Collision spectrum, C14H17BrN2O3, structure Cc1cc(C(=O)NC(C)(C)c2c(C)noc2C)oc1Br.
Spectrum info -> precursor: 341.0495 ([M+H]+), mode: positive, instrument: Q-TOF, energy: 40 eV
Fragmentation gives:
HIGH [30-100%]: 96.081 [C6H10N+], 138.092 [C8H12NO+], 186.940 [C6H4BrO2+]
MID [5-30%]: 79.054, 80.050 [C5H6N+], 94.065 [C6H8N+], 97.065, 130.949 [C4H4Br+], 203.965 [C6H7BrNO2+]
LOW [0-5%]: 77.040, 81.059 [C5H7N+], 81.071, 98.061 [C5H8NO+], 110.098 [C7H12N+], 123.068 [C7H9NO+]
CCS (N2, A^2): 175.4
